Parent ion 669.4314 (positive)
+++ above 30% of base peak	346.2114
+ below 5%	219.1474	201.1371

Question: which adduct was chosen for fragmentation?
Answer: [2M+Na]+
Question: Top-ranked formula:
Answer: C17H29N3O3
Question: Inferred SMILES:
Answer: CC(=O)N(CC1CCCN1CC(O)CN1CCCC1=O)C1CC1
Question: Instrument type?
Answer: Bruker timsTOF Pro 2
Question: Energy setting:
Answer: 20/40/60 eV combined
Question: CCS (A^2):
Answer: 253.4
